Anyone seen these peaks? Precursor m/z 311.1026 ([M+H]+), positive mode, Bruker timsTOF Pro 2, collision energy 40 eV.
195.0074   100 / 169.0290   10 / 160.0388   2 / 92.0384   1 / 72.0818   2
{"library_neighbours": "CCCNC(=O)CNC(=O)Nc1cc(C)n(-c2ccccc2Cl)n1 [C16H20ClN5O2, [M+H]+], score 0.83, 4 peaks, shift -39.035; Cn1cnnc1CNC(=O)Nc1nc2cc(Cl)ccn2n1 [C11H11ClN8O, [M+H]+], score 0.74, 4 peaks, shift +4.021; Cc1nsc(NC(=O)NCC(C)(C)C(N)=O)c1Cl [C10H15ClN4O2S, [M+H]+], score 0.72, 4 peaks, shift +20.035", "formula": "C12H15ClN6O2", "fragments": "195.0074 C7H4ClN4O+", "groups": "amide; urea; pyridine; aryl chloride", "smiles": "CC(C)C(NC(=O)Nc1nc2cc(Cl)ccn2n1)C(N)=O", "name": "(2R)-2-[({7-chloro-[1,2,4]triazolo[1,5-a]pyridin-2-yl}carbamoyl)amino]-3-methylbutanamide"}
